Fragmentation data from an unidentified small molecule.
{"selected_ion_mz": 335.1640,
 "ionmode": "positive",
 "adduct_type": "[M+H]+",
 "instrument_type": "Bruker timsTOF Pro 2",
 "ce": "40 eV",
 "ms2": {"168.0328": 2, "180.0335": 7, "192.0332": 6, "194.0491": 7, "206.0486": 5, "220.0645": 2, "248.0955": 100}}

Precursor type [M+H]+; M(neutral) = 335.1640 - 1.0073 = 334.1567 Da.
Taking C17H23ClN4O from the 45 candidates at 10 ppm (+2.0 ppm error, RDBE 8).
Assign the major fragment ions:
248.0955 C13H15ClN3+, loss of morpholine (C4H9NO)
206.0486 C10H9ClN3+, loss of C7H15NO
194.0491 C9H9ClN3+, loss of C8H15NO
192.0332 C9H7ClN3+, loss of C8H17NO
180.0335 C8H7ClN3+, loss of C9H17NO
Give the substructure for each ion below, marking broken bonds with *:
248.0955 *CC1CCCCN1c1nc(C)c(C#N)cc1Cl
206.0486 *CCCN(*)c1nc(C)c(C#N)cc1Cl
194.0491 *CCN(*)c1nc(C)c(C#N)cc1Cl
192.0332 *CCN(*)c1nc(C)c(C#N)cc1Cl
Conclusion: 5-chloro-2-methyl-6-{2-[(morpholin-4-yl)methyl]piperidin-1-yl}pyridine-3-carbonitrile, C17H23ClN4O, Cc1nc(N2CCCCC2CN2CCOCC2)c(Cl)cc1C#N.
